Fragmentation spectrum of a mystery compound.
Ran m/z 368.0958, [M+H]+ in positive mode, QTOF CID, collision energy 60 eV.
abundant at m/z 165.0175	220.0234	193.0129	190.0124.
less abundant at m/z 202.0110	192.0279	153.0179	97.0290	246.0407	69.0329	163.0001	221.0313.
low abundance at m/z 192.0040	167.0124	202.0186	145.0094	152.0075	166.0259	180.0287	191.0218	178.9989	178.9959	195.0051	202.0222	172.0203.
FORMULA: C17H18FNO5S
SMILES: COCc1c(C(=O)NC2(C(=O)OC)CCOC2)sc2cccc(F)c12
